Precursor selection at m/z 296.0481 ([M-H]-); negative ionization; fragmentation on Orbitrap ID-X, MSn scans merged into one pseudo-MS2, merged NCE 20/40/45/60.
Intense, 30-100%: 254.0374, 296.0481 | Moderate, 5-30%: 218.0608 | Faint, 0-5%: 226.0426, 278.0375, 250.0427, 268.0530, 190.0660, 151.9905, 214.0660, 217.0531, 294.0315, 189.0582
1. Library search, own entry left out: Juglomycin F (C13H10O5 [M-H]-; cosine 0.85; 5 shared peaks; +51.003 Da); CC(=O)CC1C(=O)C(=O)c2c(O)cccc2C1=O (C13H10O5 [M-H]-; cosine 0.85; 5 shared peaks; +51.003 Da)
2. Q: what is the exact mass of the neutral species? 297.0557
3. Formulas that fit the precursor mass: C8H13F5NO3P (+0.2 ppm), C7H10ClF2N7O2 (+0.4 ppm), C17H12ClNO2 (-0.9 ppm), C8H16N3O5PS (+1.8 ppm), C9H9FN7O2P (+4.8 ppm); 25 CHNOPSFCl formulas within 5 ppm
4. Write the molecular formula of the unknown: C17H12ClNO2
5. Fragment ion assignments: 278.0375 C17H9ClNO-, 254.0374 C15H9ClNO-, 250.0427 C16H9ClN-, 226.0426 C14H9ClN-, 218.0608 C15H8NO-
6. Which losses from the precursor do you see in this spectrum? H2O (water) to 278.0375
7. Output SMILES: CC(=O)c1c(-c2ccccc2)c2cc(Cl)ccc2[nH]c1=O
